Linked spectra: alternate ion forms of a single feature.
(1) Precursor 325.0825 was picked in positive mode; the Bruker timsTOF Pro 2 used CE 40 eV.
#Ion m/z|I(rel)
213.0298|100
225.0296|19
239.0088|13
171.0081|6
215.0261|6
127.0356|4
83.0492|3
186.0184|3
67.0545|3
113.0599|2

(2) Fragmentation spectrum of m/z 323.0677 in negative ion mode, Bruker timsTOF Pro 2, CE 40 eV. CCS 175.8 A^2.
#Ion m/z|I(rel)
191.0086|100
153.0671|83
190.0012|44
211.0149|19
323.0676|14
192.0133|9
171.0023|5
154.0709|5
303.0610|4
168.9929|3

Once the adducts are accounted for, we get 324.0752 from 325.0825 as [M+H]+, 324.0750 from 323.0677 as [M-H]-.
1. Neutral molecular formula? C15H14F2N2O2S
2. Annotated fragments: from the [M+H]+ precursor, 239.0088 C10H5F2N2OS+; 225.0296 C10H7F2N2S+; 213.0298 C9H7F2N2S+; 83.0492 C5H7O+
3. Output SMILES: CC1CC(C(=O)Nc2nc(-c3cc(F)ccc3F)cs2)CO1
